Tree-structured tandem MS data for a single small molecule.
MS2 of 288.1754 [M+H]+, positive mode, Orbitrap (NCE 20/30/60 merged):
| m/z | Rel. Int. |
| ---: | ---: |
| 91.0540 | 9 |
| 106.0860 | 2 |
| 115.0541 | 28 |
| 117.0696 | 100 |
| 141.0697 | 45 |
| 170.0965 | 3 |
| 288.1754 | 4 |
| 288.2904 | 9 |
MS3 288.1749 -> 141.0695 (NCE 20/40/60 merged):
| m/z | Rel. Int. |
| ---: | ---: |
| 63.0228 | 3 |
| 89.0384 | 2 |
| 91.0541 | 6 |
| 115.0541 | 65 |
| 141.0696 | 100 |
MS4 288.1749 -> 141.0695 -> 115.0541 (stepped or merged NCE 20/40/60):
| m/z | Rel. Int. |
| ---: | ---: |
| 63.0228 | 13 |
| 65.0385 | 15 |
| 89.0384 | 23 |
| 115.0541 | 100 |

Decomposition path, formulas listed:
C21H22N+ -(C10H13N)-> C11H9+ -(C2H2)-> C9H7+
Question: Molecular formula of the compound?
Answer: C21H21N
Question: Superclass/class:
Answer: Naphthalenes
Question: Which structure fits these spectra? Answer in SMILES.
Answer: CN(CC=Cc1ccccc1)Cc1cccc2ccccc12
Question: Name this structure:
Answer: Naftifine
